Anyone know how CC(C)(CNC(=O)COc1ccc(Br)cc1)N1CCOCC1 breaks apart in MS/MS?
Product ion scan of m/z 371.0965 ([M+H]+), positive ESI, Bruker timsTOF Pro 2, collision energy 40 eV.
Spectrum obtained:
strong (>30%): 84.081 [C5H10N+] 88.076 [C4H10NO+] 184.959 [C7H6BrO+]
medium (5-30%): 113.084 [C6H11NO+] 156.965 [C6H6Br+] 284.028 [C12H15BrNO2+]
